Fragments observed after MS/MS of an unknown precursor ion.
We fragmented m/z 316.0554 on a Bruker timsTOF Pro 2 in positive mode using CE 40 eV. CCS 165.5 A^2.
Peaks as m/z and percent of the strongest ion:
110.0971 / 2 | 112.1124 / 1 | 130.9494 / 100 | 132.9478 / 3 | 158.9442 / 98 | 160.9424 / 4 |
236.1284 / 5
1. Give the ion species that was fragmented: [M+H]+
2. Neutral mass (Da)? 315.0470
3. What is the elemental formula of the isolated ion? C13H19BrNO3+
4. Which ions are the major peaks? 236.1284 C13H18NO3+, 158.9442 C5H4BrO+, 130.9494 C4H4Br+
5. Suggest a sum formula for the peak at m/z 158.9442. C5H4BrO+
6. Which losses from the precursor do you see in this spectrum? BrH (hydrogen bromide) to 236.1284
7. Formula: C13H18BrNO3
8. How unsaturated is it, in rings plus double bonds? 5
9. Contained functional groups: carboxylic acid, tertiary amine, piperidine, furan, aryl bromide
10. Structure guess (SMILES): c1cc(Br)oc1CN1CCC(CC)(C(=O)O)CC1
11. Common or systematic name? 1-[(5-bromofuran-2-yl)methyl]-4-ethylpiperidine-4-carboxylic acid
